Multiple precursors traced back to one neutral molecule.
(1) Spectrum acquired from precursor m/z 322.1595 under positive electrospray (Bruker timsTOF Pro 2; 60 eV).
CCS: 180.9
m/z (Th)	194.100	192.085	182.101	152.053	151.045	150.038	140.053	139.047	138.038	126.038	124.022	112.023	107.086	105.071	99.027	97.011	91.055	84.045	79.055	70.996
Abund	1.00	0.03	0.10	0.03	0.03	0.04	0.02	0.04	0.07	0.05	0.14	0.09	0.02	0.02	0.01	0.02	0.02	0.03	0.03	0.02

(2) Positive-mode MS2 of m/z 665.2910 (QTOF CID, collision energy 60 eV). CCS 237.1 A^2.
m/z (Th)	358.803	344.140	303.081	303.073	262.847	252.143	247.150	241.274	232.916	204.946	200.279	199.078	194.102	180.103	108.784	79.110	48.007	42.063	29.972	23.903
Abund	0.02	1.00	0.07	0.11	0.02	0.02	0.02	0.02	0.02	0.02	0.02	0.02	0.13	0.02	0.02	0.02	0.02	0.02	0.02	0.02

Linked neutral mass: 321.1522 from 322.1595 as [M+H]+, 321.1509 from 665.2910 as [2M+Na]+
Question: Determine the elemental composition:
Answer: C16H23N3O2S
Question: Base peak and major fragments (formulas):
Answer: from the [M+H]+ precursor, 194.100 C11H16NS+, 182.101 C10H16NS+, 138.038 C7H8NS+, 124.022 C6H6NS+, 112.023 C5H6NS+
Question: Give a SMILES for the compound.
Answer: O=C1CCC(C(=O)NCCc2nc(C3CCCCC3)cs2)N1
